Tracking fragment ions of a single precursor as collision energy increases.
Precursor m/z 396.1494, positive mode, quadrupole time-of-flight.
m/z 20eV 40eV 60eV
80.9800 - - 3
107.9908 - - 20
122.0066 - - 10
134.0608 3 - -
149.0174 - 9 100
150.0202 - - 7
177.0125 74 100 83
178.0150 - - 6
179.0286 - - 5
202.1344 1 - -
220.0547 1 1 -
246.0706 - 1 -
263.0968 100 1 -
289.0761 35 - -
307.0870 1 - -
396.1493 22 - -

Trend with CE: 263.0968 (C12H15N4OS+) dominant early, 149.0174 (C7H5N2S+) dominant late.
Question: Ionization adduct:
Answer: [M+H]+
Question: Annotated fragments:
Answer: 289.0761 C13H13N4O2S+; 263.0968 C12H15N4OS+; 177.0125 C8H5N2OS+; 149.0174 C7H5N2S+
Question: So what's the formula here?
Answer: C20H21N5O2S
Question: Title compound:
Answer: 4-{3-methyl-[1,2]thiazolo[5,4-b]pyridine-5-carbonyl}-N-(3-methylphenyl)piperazine-1-carboxamide
Question: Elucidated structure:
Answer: Cc1cccc(NC(=O)N2CCN(C(=O)c3cnc4snc(C)c4c3)CC2)c1
